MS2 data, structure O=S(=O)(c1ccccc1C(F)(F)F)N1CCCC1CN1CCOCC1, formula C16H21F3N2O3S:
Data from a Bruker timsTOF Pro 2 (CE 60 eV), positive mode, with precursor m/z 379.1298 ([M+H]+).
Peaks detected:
> 30 %:
145.027
5–30 %:
100.077 102.035 126.092 135.049 208.988 218.009
Collision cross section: 171.4
